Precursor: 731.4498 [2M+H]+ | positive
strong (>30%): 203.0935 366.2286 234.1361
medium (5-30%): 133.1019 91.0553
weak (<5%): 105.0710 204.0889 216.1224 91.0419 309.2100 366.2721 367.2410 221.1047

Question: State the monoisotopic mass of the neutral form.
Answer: 365.2216
Question: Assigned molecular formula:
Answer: C21H27N5O
Question: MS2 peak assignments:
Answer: 366.2286 C21H28N5O+; 234.1361 C11H16N5O+; 203.0935 C10H11N4O+; 133.1019 C10H13+; 91.0553 C7H7+
Question: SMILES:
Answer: Cc1nn(C)c(C)c1-c1cc(C(=O)N(C)C(c2ccccc2)C(C)C)[nH]n1
Question: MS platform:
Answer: Bruker timsTOF Pro 2
Question: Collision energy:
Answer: 60 eV
Question: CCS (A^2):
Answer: 290.8
